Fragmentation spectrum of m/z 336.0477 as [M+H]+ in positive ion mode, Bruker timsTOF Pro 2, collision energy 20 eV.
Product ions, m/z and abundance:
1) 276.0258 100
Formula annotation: C13H15ClFNO4S. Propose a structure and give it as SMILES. O=C(O)CC1CCCCN1S(=O)(=O)c1cc(F)cc(Cl)c1.
